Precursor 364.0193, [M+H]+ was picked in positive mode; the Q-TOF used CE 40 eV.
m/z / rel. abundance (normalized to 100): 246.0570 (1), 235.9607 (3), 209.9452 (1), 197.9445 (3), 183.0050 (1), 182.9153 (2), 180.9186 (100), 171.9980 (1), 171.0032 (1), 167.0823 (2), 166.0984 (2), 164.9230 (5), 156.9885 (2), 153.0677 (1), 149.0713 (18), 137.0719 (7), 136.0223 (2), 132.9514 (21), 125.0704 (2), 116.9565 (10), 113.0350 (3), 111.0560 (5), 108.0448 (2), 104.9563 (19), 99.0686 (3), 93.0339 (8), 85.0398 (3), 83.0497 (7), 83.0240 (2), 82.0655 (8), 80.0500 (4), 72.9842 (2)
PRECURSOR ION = C12H15ClN3O4S2+
FORMULA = C12H14ClN3O4S2
GROUPS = sulfonamide; thiophene; aryl chloride
SMILES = Cc1noc(C2CCC(CNS(=O)(=O)c3ccc(Cl)s3)O2)n1
